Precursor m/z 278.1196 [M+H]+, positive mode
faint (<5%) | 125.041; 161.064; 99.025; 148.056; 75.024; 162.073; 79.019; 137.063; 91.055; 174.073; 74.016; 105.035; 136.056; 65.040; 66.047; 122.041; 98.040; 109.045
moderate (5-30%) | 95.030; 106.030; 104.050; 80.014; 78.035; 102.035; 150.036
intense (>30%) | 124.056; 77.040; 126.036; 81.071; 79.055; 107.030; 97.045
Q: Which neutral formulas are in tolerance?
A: C12H17F2NO4 (-0.9 ppm), C15H16FNO3 (+3.3 ppm), C12H21Cl2N3 (+3.9 ppm); 22 CHNOPSFCl formulas within 10 ppm
Q: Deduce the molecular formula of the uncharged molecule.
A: C15H16FNO3
Q: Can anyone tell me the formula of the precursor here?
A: C15H17FNO3+
Q: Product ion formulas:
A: 124.056 C7H7FN+; 107.030 C7H4F+; 97.045 C6H6F+; 95.030 C6H4F+; 81.071 C6H9+
Q: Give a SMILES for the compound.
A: O=C(O)Cc1ccc(NC(=O)C2CC=CCC2)cc1F
Q: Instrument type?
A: Bruker timsTOF Pro 2
Q: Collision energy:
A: 60 eV
Q: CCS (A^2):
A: 167.7
